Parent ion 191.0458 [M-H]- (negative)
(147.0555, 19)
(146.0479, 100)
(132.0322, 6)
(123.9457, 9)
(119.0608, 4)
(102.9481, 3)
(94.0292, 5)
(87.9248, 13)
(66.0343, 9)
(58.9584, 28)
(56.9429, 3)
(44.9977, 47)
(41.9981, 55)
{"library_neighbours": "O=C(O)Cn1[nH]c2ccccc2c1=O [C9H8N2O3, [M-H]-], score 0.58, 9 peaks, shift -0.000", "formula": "C9H8N2O3", "fragments": "147.0555 C8H7N2O-, 146.0479 C8H6N2O-, 132.0322 C7H4N2O-, 119.0608 C7H7N2-, 44.9977 CHO2-, 41.9981 CNO-", "groups": "carboxylic acid; benzene ring; imidazole", "smiles": "O=C(O)Cc1ccc2[nH]c(=O)[nH]c2c1", "instrument": "Orbitrap ID-X", "collision_energy": "NCE 60"}
